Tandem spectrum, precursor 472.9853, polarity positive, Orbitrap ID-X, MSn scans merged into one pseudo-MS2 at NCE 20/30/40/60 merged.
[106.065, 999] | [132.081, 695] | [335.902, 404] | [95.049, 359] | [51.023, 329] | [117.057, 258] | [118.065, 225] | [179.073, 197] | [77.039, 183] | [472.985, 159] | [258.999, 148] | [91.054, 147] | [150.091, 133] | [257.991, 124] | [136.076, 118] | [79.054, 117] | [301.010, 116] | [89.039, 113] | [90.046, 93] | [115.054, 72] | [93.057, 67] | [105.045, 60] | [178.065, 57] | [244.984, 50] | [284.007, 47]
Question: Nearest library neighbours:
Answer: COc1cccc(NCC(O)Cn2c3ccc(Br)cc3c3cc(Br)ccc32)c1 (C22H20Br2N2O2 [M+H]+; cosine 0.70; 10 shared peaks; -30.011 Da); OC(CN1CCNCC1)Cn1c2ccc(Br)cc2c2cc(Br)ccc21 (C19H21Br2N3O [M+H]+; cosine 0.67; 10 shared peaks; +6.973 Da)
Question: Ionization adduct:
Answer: [M+H]+
Question: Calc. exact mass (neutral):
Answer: 471.9786
Question: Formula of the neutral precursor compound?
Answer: C21H18Br2N2O
Question: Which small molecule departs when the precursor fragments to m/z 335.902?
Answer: C8H11NO
Question: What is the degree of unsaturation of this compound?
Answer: 13
Question: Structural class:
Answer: Benzenoids > Benzene and substituted derivatives > Biphenyls and derivatives
Question: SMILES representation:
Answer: OC(CNc1ccccc1)Cn1c2ccc(Br)cc2c2cc(Br)ccc21
Question: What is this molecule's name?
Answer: P7C3
